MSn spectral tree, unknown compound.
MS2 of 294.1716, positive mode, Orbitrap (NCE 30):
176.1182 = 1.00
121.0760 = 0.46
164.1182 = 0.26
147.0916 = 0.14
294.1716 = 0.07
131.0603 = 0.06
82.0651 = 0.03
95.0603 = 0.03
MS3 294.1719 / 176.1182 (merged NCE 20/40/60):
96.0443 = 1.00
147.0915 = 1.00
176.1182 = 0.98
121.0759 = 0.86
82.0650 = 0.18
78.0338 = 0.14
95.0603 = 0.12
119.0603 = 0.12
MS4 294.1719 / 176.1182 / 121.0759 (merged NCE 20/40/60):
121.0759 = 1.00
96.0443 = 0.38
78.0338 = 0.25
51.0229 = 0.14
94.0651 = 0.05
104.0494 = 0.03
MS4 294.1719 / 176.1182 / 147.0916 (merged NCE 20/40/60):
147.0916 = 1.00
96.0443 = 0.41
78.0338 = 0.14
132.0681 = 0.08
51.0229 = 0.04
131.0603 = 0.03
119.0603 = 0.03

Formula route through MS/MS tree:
C17H20N5+, minus C7H6N2 gives C10H14N3+, minus C3H5N gives C7H9N2+
C17H20N5+, minus C7H6N2 gives C10H14N3+, minus CH3N gives C9H11N2+
1. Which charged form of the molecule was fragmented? [M+H]+
2. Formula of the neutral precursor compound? C17H19N5
3. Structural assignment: c1ccc(N2CCN(Cc3nc4ccccc4[nH]3)CC2)nc1
